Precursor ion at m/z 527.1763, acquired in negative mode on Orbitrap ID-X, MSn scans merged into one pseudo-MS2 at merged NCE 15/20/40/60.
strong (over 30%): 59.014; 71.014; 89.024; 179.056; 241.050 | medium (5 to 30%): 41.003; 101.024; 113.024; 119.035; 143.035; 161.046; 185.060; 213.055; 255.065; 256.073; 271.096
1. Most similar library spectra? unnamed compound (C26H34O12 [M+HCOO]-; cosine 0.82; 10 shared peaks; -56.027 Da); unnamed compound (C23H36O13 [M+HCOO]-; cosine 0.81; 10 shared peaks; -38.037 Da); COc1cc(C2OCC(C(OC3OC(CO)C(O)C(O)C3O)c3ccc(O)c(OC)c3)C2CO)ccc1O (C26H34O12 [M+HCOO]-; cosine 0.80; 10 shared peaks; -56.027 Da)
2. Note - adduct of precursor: [M+HCOO]-
3. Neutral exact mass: 482.1788
4. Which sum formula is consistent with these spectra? C23H30O11
5. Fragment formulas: 271.096 C16H15O4-; 179.056 C6H11O6-; 89.024 C3H5O3-; 71.014 C3H3O2-; 59.014 C2H3O2-
6. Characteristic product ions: 113.024 = hexuronic-acid or hexose ring fragment, 59.014 = acetate or sugar cross-ring ion
7. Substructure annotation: phenol, alcohol, methoxy, glycoside, benzene ring
8. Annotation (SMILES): OCC1OC(OC(c2ccc(O)c(OC)c2)C(CO)c2ccc(O)c(OC)c2)C(O)C(O)C1O
